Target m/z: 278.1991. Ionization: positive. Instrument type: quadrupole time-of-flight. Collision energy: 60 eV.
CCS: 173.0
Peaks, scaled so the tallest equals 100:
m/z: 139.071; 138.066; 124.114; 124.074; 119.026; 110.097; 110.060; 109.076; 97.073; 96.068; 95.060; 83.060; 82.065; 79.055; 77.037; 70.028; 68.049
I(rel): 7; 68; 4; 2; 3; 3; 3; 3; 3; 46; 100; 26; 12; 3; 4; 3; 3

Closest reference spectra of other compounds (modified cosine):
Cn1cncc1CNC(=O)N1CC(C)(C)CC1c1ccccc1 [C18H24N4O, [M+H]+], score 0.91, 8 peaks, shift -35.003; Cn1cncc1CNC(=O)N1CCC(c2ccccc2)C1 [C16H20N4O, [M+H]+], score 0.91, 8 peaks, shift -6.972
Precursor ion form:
[M+H]+
Molecular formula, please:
C14H23N5O
Interpreted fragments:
138.066 C6H8N3O+; 95.060 C5H7N2+; 83.060 C4H7N2+
For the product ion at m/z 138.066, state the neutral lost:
C8H16N2
Give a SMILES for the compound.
CN1CCC2(CCN(C(=O)NCc3cncn3C)C2)C1
